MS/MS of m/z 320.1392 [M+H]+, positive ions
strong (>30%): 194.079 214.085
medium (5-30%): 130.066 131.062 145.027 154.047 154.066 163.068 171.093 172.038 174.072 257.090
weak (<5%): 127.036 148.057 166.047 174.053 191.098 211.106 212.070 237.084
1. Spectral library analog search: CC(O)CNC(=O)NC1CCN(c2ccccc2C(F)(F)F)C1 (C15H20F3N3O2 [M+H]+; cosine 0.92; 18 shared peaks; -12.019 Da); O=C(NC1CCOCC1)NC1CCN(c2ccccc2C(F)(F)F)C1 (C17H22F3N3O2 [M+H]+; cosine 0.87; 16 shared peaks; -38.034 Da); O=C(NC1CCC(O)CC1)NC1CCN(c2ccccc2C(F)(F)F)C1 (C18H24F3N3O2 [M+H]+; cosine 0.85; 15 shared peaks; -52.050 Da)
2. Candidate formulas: C11H19ClFN7O (-1.4 ppm), C11H21N5O4S (+1.6 ppm), C14H20F3N3S (-3.4 ppm), C14H17F4N3O (+3.6 ppm); 44 CHNOPSFCl formulas within 10 ppm
3. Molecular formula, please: C14H17F4N3O
4. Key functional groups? aniline nitrogen, urea, benzene ring, pyrrolidine, trifluoromethyl
5. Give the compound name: 3-(2-fluoroethyl)-1-{1-[2-(trifluoromethyl)phenyl]pyrrolidin-3-yl}urea
6. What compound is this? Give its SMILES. O=C(NCCF)NC1CCN(c2ccccc2C(F)(F)F)C1
7. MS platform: Bruker timsTOF Pro 2
8. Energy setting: 40 eV
9. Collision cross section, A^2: 164.0
